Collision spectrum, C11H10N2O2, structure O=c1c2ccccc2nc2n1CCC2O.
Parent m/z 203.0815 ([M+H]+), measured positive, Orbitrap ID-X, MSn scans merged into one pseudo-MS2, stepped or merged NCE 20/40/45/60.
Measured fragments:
#mass/charge | height | Annotation
185.0708 | 100 | C11H9N2O+
203.0816 | 70 | C11H11N2O2+
82.0285 | 19 | 
130.0649 | 15 | 
54.0337 | 6 | 
140.0493 | 6 | 
158.0598 | 5 | C10H8NO+
95.0490 | 5 | 
157.0758 | 5 | C10H9N2+
184.0630 | 4 | C11H8N2O+
77.0384 | 4 | C6H5+
103.0541 | 4 | 
167.0603 | 3 | C11H7N2+
115.0540 | 2 | 
156.0679 | 2 | C10H8N2+
